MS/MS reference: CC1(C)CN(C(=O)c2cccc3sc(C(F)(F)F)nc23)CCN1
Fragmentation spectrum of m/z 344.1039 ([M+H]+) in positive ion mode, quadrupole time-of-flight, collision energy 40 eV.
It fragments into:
Product m/z | Rel. Int. %
98.097 | 3
201.994 | 6
208.999 | 10
229.004 | 87
229.989 | 100
231.985 | 5
273.031 | 69
275.028 | 5
327.078 | 13
CCS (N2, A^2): 166.9
